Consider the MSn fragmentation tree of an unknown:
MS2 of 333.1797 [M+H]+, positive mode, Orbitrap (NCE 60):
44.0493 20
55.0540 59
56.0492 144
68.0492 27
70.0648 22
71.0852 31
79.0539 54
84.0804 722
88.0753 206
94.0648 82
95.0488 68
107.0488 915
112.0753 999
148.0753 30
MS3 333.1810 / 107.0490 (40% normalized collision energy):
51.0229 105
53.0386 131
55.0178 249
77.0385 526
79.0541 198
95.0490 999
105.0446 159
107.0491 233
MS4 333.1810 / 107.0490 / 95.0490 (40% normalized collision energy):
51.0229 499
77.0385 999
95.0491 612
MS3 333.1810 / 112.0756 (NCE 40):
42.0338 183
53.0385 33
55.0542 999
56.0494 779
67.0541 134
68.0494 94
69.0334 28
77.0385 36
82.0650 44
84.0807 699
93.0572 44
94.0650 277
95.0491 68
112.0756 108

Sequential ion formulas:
C18H25N2O4+, minus C11H18N2O3 gives C7H7O+, minus C gives C6H7O+
C18H25N2O4+, minus C12H15NO3 gives C6H10NO+
formula: C18H24N2O4
smiles: O=C(Cc1cccc(O)c1)N1CCC(C(=O)N2CCOCC2)CC1
